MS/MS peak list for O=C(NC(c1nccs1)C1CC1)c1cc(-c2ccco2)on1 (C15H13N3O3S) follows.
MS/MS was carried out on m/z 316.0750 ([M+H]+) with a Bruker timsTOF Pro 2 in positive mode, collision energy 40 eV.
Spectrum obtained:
ABUNDANT	138.0378	136.0221	123.0143
LESS ABUNDANT	98.0061	105.0579	140.0332
LOW ABUNDANCE	111.0265	125.0099	94.0653
CCS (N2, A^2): 173.2
